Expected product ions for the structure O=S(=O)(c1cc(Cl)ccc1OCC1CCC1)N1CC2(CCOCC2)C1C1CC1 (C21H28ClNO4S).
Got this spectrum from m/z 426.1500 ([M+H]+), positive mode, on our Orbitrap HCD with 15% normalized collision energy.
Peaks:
[95.0854; 28 <C7H11+> | 121.1011; 29 <C9H13+> | 133.1014; 35 <C10H13+> | 151.1124; 57 <C10H15O+> | 167.1311; 30 <C10H17NO+> | 219.9845; 100]
